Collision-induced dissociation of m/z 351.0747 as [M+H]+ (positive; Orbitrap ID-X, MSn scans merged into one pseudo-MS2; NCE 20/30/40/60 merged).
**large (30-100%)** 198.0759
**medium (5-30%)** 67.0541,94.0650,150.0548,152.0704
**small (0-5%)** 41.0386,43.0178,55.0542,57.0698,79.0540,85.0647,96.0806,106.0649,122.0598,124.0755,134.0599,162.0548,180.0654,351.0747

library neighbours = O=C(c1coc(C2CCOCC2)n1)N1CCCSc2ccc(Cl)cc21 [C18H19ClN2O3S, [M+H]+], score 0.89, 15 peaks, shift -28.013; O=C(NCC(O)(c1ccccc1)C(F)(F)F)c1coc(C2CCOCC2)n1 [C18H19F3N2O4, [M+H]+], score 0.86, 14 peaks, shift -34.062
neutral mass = 350.0669
formula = C16H15ClN2O5
precursor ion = C16H16ClN2O5+
fragments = 180.0654 C9H10NO3+, 152.0704 C8H10NO2+, 150.0548 C8H8NO2+, 96.0806 C6H10N+, 94.0650 C6H8N+, 67.0541 C5H7+, 57.0698 C4H9+, 43.0178 C2H3O+
diagnostic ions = 57.0698 = butyl cation
smiles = o1cc(C(=O)Nc2cc3c(cc2Cl)OCO3)nc1C1CCOCC1
